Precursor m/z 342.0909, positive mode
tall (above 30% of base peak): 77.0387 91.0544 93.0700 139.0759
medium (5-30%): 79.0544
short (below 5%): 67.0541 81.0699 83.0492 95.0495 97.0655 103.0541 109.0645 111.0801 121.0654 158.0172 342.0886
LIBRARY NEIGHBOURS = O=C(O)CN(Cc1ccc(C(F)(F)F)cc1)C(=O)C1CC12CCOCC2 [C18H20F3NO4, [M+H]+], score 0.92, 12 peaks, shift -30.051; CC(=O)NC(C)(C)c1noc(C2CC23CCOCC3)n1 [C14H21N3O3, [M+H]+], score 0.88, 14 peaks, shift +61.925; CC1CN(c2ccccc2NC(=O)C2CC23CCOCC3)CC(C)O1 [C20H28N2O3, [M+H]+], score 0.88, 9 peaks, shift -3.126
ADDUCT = [M+H]+
CANDIDATE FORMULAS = C16H17ClFNO4 (+1.8 ppm), C20H11F4N (+2.5 ppm), C12H13ClFN7O2 (+9.7 ppm), C7H18F3N5O3S2 (+9.7 ppm); 83 CHNOPSFCl formulas within 10 ppm
FORMULA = C16H17ClFNO4
PRECURSOR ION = C16H18ClFNO4+
FRAGMENTS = 95.0495 C6H7O+; 93.0700 C7H9+; 91.0544 C7H7+; 79.0544 C6H7+; 77.0387 C6H5+
SMILES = O=C(O)C(NC(=O)C1CC12CCOCC2)c1ccc(Cl)c(F)c1
INSTRUMENT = Bruker timsTOF Pro 2
COLLISION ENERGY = stepped 20/40/60 eV
CCS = 178.5
